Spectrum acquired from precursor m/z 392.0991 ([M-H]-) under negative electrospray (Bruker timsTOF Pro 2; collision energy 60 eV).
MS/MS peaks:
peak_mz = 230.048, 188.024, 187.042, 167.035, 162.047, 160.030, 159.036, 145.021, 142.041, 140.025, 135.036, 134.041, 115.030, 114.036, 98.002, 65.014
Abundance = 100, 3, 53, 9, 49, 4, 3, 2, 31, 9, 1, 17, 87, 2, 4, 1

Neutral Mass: 393.1060
Precursor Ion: C20H15FN5OS-
Fragments: 187.042 C9H4FN4-; 167.035 C9H3N4-; 162.047 C8H5FN3-; 142.041 C8H4N3-; 140.025 C8H2N3-
Formula: C20H16FN5OS
Rdbe: 15
Groups: amide, benzene ring, thiazole, aryl fluoride
Smiles: c1(C)ccc(-c2nc(NC(=O)c3ccc(-n4cncn4)c(F)c3)sc2C)cc1
